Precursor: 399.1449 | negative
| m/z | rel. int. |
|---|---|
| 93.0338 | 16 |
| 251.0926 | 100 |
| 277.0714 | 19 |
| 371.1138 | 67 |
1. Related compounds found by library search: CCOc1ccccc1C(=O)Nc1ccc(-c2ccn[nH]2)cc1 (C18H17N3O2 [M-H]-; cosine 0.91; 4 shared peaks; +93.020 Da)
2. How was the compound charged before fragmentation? [M-H]-
3. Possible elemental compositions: C13H26FN4O7P (-0.3 ppm), C9H22F5N8O2P (-0.4 ppm), C23H20N4O3 (-3.4 ppm), C11H25F5N6S2 (+4.9 ppm); 67 CHNOPSFCl formulas within 5 ppm
4. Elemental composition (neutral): C23H20N4O3
5. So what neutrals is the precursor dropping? C2H4 (ethylene) to 371.1138
6. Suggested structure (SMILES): CCOc1ccccc1C(=O)Nc1ccc(-n2c(C)nc3ncccc3c2=O)cc1
7. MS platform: Orbitrap ID-X
8. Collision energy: NCE 45%
